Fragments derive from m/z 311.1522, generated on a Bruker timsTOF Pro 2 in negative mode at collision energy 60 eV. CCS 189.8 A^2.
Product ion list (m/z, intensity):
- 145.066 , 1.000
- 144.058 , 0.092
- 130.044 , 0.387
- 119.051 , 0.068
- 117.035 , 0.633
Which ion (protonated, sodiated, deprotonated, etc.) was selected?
[M-H]-
Top-ranked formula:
C17H20N4O2
Structure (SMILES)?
O=C(NCCn1ccnc1)N1CC=C(c2ccc(O)cc2)CC1
